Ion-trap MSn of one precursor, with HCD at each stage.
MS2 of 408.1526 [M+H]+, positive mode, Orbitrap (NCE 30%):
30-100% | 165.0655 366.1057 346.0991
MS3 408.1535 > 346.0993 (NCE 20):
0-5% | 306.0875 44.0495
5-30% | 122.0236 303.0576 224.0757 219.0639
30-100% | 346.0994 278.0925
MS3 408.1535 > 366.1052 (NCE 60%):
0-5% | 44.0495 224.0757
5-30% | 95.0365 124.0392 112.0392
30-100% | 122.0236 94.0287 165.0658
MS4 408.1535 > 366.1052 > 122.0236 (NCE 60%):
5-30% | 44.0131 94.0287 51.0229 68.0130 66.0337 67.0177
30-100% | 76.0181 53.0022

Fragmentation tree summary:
C20H21F3N3O3+ -(C3H7F)-> C17H14F2N3O3+
Formula: C20H20F3N3O3
Smiles: CC(C)Oc1cncc(C(=O)N2CCNC(=O)C2c2ccc(C(F)(F)F)cc2)c1
